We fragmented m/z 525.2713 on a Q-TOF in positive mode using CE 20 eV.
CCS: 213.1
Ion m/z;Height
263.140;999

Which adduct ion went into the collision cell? [2M+H]+
Monoisotopic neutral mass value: 262.1317
What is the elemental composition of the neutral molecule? C14H18N2O3
